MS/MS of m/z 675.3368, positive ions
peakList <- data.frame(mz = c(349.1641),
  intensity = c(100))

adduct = [2M+Na]+
formula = C18H22N4O2
instrument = Bruker timsTOF Pro 2
collision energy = 40 eV
ccs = 252.0
